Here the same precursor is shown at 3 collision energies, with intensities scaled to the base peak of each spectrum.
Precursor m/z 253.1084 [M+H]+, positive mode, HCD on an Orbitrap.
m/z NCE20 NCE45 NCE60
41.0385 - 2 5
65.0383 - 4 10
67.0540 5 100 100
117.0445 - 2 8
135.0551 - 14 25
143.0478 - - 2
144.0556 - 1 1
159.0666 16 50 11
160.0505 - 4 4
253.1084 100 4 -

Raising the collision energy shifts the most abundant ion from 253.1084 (C14H13N4O+) to 67.0540 (C5H7+).
1. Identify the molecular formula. C14H12N4O
2. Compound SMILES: C1=CCC(c2nc(-c3nccc4[nH]ccc34)no2)C1
